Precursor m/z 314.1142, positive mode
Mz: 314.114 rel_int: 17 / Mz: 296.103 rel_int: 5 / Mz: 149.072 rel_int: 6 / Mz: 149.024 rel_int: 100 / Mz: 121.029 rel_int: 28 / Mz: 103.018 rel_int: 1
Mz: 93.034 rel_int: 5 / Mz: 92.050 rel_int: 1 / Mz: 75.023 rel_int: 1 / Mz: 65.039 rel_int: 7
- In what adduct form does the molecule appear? [M+H]+
- Neutral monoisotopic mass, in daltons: 313.1063
- So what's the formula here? C16H15N3O4
- Fragment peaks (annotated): 149.024 C8H5O3+; 121.029 C7H5O2+; 65.039 C5H5+
- Tentative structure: Cc1noc(C23CC(CN2C(=O)c2cccc(C(=O)O)c2)C3)n1
- Which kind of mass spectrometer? Bruker timsTOF Pro 2
- Which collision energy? 20/40/60 eV combined
- Collision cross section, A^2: 172.9
